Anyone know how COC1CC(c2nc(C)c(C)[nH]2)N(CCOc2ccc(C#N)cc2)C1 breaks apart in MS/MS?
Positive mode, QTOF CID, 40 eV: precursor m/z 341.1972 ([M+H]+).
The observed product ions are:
>30%: 94.066 [C6H8N+],97.077 [C5H9N2+],213.103 [C13H13N2O+],245.130 [C14H17N2O2+]. 5-30%: 135.093 [C8H11N2+],147.092 [C9H11N2+]. <5%: 96.082 [C6H10N+],109.076 [C6H9N2+].
